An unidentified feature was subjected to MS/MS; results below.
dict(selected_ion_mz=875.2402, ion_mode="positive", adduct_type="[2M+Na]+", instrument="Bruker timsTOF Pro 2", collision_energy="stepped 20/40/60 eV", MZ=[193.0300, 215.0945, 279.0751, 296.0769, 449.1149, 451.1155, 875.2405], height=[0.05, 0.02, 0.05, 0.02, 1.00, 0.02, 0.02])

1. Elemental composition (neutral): C22H22N2O5S
2. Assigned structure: C1CCCC1(c1nc(-c2ccc3c(c2)OCO3)no1)S(=O)(=O)c1ccc(C)c(C)c1
